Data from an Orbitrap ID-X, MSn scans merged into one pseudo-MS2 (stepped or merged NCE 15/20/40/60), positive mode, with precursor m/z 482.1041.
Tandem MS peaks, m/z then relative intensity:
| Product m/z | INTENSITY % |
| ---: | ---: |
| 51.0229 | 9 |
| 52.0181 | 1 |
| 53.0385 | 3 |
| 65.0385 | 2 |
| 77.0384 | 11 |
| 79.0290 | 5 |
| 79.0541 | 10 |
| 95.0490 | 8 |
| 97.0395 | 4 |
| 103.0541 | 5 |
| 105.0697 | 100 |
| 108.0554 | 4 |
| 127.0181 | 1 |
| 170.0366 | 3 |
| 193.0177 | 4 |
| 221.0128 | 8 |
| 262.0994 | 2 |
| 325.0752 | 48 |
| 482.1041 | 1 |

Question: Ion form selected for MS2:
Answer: [M+H]+
Question: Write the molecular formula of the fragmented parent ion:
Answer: C23H21ClN5O3S+
Question: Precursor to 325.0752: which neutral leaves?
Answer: C7H8ClNO
Question: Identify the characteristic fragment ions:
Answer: 77.0384 = phenyl
Question: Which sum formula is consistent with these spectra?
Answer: C23H20ClN5O3S
Question: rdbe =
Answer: 16
Question: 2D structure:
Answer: COc1ccc(NC(=O)CSc2nc3nccnc3c(=O)n2Cc2ccc(C)cc2)cc1Cl
